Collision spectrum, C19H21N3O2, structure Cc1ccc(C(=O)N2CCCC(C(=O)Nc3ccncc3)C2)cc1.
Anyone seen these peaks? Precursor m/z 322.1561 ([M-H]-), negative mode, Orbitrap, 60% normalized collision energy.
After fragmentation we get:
strong (>30%): 93.045 [C5H5N2-] 133.065 [C9H9O-] 160.076 [C10H10NO-]
medium (5-30%): 41.998 [CNO-] 91.055 [C7H7-] 135.045
weak (<5%): 134.061 [C8H8NO-]
